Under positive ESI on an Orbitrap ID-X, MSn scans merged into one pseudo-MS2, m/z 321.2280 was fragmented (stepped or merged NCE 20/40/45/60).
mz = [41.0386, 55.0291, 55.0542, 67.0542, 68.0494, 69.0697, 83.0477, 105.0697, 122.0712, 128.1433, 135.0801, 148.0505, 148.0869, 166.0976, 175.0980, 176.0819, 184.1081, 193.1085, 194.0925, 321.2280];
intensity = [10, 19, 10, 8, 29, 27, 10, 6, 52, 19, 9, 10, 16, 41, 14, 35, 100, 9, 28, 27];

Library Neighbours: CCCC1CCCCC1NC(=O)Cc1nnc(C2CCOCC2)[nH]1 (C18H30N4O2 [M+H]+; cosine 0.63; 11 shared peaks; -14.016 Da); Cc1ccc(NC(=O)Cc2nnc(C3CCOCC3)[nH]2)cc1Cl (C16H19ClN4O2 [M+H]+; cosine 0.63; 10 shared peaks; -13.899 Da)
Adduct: [M+H]+
Formula: C17H28N4O2
Fragments: 194.0925 C9H12N3O2+; 176.0819 C9H10N3O+; 166.0976 C8H12N3O+; 148.0869 C8H10N3+; 128.1433 C8H18N+; 122.0712 C6H8N3+; 69.0697 C5H9+; 68.0494 C4H6N+
Smiles: O=C(Cc1nc(C2CCOCC2)n[nH]1)NCCCC1CCCC1
